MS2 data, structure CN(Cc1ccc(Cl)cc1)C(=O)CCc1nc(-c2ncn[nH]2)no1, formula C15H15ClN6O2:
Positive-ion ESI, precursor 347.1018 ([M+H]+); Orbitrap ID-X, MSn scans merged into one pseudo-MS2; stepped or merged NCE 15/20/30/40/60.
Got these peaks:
data <- data.frame(x = c(63.0229, 72.9839, 89.0384, 90.0463, 98.9995, 110.0459, 125.0150, 347.1015),
  rel = c(9, 6, 21, 9, 11, 2, 100, 13),
  label = c(NA, NA, "C7H5+", "C7H6+", NA, "C3H4N5+", "C7H6Cl+", "C15H16ClN6O2+"))
